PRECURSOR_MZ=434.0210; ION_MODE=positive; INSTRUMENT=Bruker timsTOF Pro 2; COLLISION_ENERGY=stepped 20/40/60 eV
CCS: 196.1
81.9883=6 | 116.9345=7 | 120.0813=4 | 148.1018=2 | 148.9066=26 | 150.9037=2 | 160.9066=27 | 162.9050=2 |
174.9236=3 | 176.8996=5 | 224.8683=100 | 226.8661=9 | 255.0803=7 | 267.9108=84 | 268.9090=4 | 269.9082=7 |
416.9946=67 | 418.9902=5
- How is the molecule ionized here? [M+NH4]+
- Monoisotopic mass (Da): 415.9864
- Composition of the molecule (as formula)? C15H17BrN2O3S2
- Ion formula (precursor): C15H21BrN3O3S2+
- Peak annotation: 416.9946 C15H18BrN2O3S2+; 267.9108 C6H7BrNO2S2+; 224.8683 C4H2BrO2S2+
- Proposed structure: CCc1ccccc1NC(=O)CN(C)S(=O)(=O)c1ccc(Br)s1
- Compound: N-(2-ethylphenyl)-2-(N-methyl-5-bromothiophene-2-sulfonamido)acetamide
